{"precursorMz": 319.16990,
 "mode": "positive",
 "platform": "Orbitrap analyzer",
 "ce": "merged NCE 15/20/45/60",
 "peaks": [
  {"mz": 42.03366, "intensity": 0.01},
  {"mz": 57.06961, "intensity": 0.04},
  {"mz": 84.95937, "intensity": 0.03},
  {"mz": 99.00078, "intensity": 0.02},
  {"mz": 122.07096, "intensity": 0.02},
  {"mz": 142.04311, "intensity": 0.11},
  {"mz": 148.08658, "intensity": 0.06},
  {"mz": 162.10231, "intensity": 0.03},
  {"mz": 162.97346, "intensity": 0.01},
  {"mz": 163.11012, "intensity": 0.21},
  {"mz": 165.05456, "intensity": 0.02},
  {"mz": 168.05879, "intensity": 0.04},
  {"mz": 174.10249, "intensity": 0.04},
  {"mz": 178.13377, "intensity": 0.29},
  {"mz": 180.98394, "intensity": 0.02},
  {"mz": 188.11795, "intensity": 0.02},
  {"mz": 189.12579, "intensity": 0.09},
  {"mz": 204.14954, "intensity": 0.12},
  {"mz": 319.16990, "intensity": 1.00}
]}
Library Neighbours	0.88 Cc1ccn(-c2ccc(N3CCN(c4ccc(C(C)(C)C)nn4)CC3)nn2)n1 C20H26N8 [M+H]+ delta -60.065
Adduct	[M+H]+
Formula	C15H22N6S
Precursor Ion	C15H23N6S+
Smiles	Cc1nnc(N2CCN(c3ccc(C(C)(C)C)nn3)CC2)s1
